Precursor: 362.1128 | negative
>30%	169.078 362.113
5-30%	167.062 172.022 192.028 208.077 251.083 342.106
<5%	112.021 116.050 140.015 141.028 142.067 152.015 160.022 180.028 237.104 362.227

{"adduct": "[M-H]-", "neutral_mass": "363.1195", "formula": "C18H16F3N3O2", "fragments": "342.106 C18H14F2N3O2-; 251.083 C15H11N2O2-; 208.077 C14H10NO-; 192.028 C7H5F3NO2-; 172.022 C7H4F2NO2-; 169.078 C11H9N2-; 167.062 C11H7N2-; 160.022 C6H4F2NO2-", "groups": "amide, lactam, benzene ring, pyridine, trifluoromethyl", "smiles": "O=C(Nc1ncccc1-c1ccccc1)C1CC(=O)N(CC(F)(F)F)C1", "instrument": "Bruker timsTOF Pro 2", "collision_energy": "stepped 20/40/60 eV", "ccs": "180.1"}
